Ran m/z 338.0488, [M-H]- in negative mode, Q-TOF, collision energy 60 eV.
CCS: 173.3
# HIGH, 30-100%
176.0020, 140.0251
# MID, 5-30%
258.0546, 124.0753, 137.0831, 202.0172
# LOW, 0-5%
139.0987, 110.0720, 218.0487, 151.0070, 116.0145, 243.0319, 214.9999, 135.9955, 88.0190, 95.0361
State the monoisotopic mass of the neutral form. 339.0557. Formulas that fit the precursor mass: C13H14ClN5O2S (+1.2 ppm), C8H14ClF4N5OS (+5.0 ppm), C14H6F5N5 (+5.1 ppm), C13H8F3N5O3 (-5.4 ppm), C9H14ClN5O7 (-6.2 ppm); 98 CHNOPSFCl formulas within 10 ppm. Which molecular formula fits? C13H14ClN5O2S. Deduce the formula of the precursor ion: C13H13ClN5O2S-. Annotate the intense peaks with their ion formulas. 139.0987 C6H11N4-; 137.0831 C6H9N4-; 110.0720 C5H8N3-. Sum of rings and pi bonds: 9. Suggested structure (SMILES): CC(C)c1nc(NS(=O)(=O)c2cccc(Cl)c2C#N)n(C)n1.
